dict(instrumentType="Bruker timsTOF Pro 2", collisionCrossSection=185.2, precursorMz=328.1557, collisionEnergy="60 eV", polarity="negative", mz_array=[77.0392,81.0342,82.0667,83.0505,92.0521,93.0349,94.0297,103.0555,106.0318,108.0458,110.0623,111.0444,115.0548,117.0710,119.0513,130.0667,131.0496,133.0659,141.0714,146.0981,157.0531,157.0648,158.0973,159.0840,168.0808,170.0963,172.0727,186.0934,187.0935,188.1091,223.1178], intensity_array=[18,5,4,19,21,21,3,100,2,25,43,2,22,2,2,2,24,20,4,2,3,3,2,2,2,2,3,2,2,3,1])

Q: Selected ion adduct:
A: [M-H]-
Q: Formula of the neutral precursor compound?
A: C19H23NO4
Q: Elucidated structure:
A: Cc1cc(CN2CCC(c3ccccc3)C(CO)C2)oc1C(=O)O
